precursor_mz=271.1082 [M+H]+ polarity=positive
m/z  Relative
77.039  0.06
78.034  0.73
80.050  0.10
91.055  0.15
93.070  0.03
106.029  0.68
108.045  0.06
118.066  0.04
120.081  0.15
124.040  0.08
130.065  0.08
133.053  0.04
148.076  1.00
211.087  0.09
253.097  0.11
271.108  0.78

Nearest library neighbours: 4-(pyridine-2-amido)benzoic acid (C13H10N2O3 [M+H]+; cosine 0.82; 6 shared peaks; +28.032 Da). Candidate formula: C15H14N2O3. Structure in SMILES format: Cc1ccc(N(C)C(=O)c2cccnc2)c(C(=O)O)c1. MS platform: Bruker timsTOF Pro 2. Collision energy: stepped 20/40/60 eV. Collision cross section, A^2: 162.0.
